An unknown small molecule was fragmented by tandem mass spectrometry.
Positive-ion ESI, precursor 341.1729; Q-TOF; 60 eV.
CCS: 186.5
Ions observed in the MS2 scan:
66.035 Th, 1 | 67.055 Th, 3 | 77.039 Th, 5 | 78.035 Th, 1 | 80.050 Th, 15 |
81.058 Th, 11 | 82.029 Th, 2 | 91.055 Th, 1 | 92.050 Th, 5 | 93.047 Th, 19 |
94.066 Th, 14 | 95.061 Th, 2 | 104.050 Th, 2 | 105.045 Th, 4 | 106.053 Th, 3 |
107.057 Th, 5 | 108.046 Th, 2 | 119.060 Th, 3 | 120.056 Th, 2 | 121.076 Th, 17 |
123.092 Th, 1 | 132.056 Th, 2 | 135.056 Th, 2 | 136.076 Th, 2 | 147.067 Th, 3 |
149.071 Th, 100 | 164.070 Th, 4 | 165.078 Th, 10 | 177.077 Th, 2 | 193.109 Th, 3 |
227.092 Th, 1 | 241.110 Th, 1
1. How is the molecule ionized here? [M+H]+
2. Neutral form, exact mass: 340.1648
3. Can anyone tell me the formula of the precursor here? C17H21N6O2+
4. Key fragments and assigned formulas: 165.078 C7H9N4O+; 149.071 C8H9N2O+; 121.076 C7H9N2+; 105.045 C6H5N2+; 92.050 C6H6N+
5. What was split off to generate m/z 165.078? C10H12N2O
6. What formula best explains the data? C17H20N6O2
7. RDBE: 11
8. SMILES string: CCn1c(C)cc2[nH]nc(NC(=O)c3c4c(nn3C)CCC4)c2c1=O
